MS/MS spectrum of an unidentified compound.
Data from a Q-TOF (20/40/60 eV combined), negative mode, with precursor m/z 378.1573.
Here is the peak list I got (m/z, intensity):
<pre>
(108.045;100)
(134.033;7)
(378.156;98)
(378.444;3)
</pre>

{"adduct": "[M-H]-", "precursor_ion": "C20H20N5O3-", "formula": "C20H21N5O3", "rdbe": "13", "groups": "amide; phenol; benzene ring; piperidine", "smiles": "N1(C(=O)c2ccc3c(c2)nnn3C)CCC(C(=O)Nc2ccccc2O)CC1"}
